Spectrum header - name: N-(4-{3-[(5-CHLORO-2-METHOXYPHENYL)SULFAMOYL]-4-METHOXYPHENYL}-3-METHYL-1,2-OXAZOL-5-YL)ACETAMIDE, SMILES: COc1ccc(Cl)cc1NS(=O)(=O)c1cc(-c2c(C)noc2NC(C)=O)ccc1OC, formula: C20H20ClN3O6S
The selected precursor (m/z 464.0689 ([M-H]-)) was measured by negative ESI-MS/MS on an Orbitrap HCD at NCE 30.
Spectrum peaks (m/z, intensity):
464.070 ... 26 = C20H19ClN3O6S-
422.058 ... 100 = C18H17ClN3O5S-
408.018 ... 35
395.047 ... 31 = C17H16ClN2O5S-
379.052 ... 71 = C17H16ClN2O4S-
364.029 ... 34
337.005 ... 29
323.070 ... 72
311.002 ... 32
259.108 ... 20
243.077 ... 30 = C13H11N2O3-
217.097 ... 69 = C12H13N2O2-
215.082 ... 34 = C12H11N2O2-
201.066 ... 18 = C11H9N2O2-
161.060 ... 19
158.060 ... 22
